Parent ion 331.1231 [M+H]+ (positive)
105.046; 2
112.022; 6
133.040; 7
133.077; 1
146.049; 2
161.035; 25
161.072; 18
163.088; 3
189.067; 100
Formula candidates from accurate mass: C13H25ClFO4P (-1.4 ppm), C16H18N4O2S (+2.4 ppm), C15H22O6S (+6.4 ppm), C14H17F3N4S (+9.8 ppm); 68 CHNOPSFCl formulas within 10 ppm. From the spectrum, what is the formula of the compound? C16H18N4O2S. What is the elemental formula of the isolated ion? C16H19N4O2S+. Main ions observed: 189.067 C10H9N2O2+, 161.072 C9H9N2O+, 161.035 C8H5N2O2+. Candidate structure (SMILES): CCn1c(=O)[nH]c2cc(C(=O)N(C)CCc3nccs3)ccc21. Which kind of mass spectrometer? Bruker timsTOF Pro 2. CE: 40 eV. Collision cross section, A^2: 182.7.
